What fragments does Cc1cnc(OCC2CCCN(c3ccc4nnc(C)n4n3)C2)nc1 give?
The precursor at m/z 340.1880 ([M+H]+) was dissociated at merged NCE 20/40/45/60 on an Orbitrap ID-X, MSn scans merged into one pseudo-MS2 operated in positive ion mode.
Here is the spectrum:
mass/charge Height
-----------------------
51.023      5
53.039      7
54.034      5
66.034      34
78.034      4
80.049      4
81.045      4
111.055     5
122.071     4
135.067     4
149.082     6
150.077     6
162.077     19
176.093     100
230.140     44
340.188     62
